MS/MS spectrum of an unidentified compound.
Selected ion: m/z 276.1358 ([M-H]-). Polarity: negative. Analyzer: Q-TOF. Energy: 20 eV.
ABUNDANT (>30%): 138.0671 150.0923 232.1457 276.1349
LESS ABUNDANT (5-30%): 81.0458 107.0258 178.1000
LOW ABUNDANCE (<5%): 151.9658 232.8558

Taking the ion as [M-H]-, the neutral mass is 276.1358 + 1.0073 = 277.1431 Da.
11 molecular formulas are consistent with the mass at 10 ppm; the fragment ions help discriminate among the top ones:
C14H19N3O3 +1.6 ppm, 98%
C11H20FN3O4 -2.6 ppm, 98%
C12H24NO4P -4.4 ppm, 73%
C8H20N7O2P +5.3 ppm, 98%
Parsimony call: C14H19N3O3 (+1.6 ppm, RDBE 7) beats C11H20FN3O4, which covers the fragments equally but needs more heteroatom kinds.
Observed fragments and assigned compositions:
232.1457 C13H18N3O-, loss of carbon dioxide (CO2)
178.1000 C9H12N3O-, loss of C5H6O2
150.0923 C9H12NO-, loss of C5H6N2O2
138.0671 C6H8N3O-, loss of C8H10O2
107.0258 C5H3N2O-, loss of C9H15NO2
Matched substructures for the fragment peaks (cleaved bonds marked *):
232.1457 *c1cnn(CC(=O)N(C)CC2CC=CCC2)c1
150.0923 *C(=O)N(C)CC1CC=CCC1
138.0671 *c1cnn(CC(=O)N(*)C)c1
Identified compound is 1-({[(cyclohex-3-en-1-yl)methyl](methyl)carbamoyl}methyl)-1H-pyrazole-4-carboxylic acid; C14H19N3O3; n1cc(C(=O)O)cn1CC(=O)N(C)CC1CC=CCC1
